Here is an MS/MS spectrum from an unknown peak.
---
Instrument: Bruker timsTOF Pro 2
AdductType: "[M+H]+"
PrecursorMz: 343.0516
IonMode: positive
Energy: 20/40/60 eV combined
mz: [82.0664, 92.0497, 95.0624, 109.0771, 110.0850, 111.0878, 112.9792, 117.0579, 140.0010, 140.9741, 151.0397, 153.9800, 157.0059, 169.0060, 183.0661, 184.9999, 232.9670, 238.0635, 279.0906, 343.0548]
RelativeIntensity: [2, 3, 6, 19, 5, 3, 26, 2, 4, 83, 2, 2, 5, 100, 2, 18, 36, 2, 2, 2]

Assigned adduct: [M+H]+. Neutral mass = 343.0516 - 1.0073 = 342.0443 Da.
Taking C14H15ClN2O4S from the 129 candidates at 10 ppm (+0.6 ppm error, RDBE 8).
Consistent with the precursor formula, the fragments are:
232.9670 C8H6ClO4S+, loss of C6H10N2
157.0059 C7H6ClO2+, loss of C7H10N2O2S
140.9741 C6H2ClO2+, loss of C8H14N2O2S
112.9792 C5H2ClO+, loss of C9H14N2O3S
110.0850 C6H10N2+, loss of C8H6ClO4S
109.0771 C6H9N2+, loss of C8H7ClO4S
Cleavage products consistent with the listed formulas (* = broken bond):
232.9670 *S(=O)(=O)c1cc2c(cc1Cl)OCCO2
110.0850 *NC1(C#N)CC1(C)C
109.0771 *NC1(C#N)CC1(C)C
With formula C14H15ClN2O4S, the structure that explains the spectrum is CC1(C)CC1(C#N)NS(=O)(=O)c1cc2c(cc1Cl)OCCO2.
